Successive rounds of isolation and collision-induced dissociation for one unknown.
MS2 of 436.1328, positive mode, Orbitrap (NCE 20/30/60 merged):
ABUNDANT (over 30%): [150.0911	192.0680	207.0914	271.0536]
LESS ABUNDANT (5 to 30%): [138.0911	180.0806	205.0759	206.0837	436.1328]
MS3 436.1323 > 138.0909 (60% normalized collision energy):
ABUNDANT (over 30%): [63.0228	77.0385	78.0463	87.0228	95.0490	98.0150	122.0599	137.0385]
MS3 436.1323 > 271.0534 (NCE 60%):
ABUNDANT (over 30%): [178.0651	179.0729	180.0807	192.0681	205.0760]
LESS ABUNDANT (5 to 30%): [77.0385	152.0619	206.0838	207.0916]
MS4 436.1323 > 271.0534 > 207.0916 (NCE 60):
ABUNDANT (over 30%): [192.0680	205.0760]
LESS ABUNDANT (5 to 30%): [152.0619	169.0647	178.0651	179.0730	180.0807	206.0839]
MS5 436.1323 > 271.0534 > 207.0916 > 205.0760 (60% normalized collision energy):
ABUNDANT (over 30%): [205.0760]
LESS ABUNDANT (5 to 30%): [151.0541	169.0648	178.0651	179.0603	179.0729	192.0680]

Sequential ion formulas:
C23H22N3O4S+ -(C15H10N2O3S)-> C8H12NO+
C23H22N3O4S+ -(C9H11NO2)-> C14H11N2O2S+ -(O2S)-> C14H11N2+ -(H2)-> C14H9N2+
adduct	[M+H]+
formula	C23H21N3O4S
smiles	COc1ccc(C)cc1NC(=O)CN1N=C(c2ccccc2)c2ccccc2S1(=O)=O
